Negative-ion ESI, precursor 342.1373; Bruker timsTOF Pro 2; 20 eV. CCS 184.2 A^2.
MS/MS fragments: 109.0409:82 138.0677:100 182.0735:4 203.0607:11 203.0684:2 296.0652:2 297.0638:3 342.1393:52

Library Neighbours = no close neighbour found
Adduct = [M-H]-
Candidate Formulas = C17H18FN5O2 (+0.4 ppm), C17H21N5OS (-6.1 ppm), C11H23ClFN5O4 (+6.8 ppm), C17H23F2NO2S (+8.2 ppm); 47 CHNOPSFCl formulas within 10 ppm
Formula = C17H18FN5O2
Precursor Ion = C17H17FN5O2-
Fragments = 138.0677 C6H8N3O-, 109.0409 C5H5N2O-
Smiles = CC1(c2nnc(-c3ccccc3F)o2)CN(C(=O)NCCCC#N)C1
